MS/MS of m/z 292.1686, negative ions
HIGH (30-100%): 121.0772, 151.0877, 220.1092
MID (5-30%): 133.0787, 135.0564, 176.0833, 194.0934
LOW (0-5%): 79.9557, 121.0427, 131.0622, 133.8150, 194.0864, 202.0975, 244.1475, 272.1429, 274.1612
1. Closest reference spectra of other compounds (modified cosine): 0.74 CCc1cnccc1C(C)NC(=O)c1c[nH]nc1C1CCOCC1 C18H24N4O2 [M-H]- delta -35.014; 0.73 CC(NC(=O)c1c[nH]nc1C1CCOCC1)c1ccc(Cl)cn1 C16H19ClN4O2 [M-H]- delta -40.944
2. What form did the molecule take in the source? [M-H]-
3. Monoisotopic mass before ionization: 293.1739
4. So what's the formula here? C15H23N3O3
5. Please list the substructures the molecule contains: amide; alcohol; pyrazole
6. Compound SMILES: CC=CCC(CO)NC(=O)c1c[nH]nc1C1CCOCC1
7. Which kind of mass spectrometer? Bruker timsTOF Pro 2
8. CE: 40 eV
9. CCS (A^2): 187.9
